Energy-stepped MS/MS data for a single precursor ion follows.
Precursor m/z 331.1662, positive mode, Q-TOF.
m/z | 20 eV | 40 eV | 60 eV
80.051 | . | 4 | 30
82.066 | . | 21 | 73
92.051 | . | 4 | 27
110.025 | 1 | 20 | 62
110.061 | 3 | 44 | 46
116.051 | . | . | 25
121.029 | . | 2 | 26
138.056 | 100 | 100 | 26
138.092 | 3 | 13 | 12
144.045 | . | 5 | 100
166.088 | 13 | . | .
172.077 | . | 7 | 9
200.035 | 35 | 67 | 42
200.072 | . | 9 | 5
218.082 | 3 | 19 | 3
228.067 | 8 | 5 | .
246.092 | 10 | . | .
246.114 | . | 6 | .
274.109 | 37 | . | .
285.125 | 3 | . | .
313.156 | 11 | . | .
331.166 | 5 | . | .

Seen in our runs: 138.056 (C7H8NO2+) tops the low-energy scan, 144.045 (C9H6NO+) tops the high-energy scan.
Adduct: [M+H]+
Fragments: 313.156 C18H21N2O3+; 274.109 C15H16NO4+; 218.082 C12H12NO3+; 166.088 C9H12NO2+; 144.045 C9H6NO+; 138.092 C8H12NO+; 138.056 C7H8NO2+; 121.029 C7H5O2+
Formula: C18H22N2O4
Smiles: CCOC(=O)c1cccc(NC(=O)C2(C(=O)NC3CC3)CCC2)c1
